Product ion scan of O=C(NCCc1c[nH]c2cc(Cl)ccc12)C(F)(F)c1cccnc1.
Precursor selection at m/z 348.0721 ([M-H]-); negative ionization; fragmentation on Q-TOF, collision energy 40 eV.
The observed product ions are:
No. | m/z | INTENSITY | Ion
:-: | :-: | :-: | :-:
1 | 128.0318 | 100 | C6H4F2N-
2 | 131.0251 | 33 | C7H3N2O-
3 | 151.0304 | 34 | 
4 | 171.0378 | 10 | C7H5F2N2O-
5 | 219.0359 | 8 | 
